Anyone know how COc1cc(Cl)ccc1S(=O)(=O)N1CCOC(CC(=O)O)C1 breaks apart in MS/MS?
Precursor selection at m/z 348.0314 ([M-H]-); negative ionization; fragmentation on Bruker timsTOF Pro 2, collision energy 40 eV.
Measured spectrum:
over 30%: 141.9828, 174.9630 [C6H4ClO2S-], 219.9842 [C7H7ClNO3S-], 231.9847 [C8H7ClNO3S-]
5 to 30%: 111.0008 [C6H4Cl-], 125.9877, 126.9957 [C6H4ClO-], 140.9987, 141.0114 [C7H6ClO-], 187.9576 [C6H3ClNO2S-], 189.9497 [C6H3ClO3S-], 190.9578 [C6H4ClO3S-], 204.9742 [C7H6ClO3S-], 261.9951 [C9H9ClNO4S-], 264.0105 [C9H11ClNO4S-]
up to 5%: 83.0135 [C4H3O2-], 138.9862 [C6H3O2S-], 157.0059, 189.9733 [C6H5ClNO2S-]
Collision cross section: 174.2
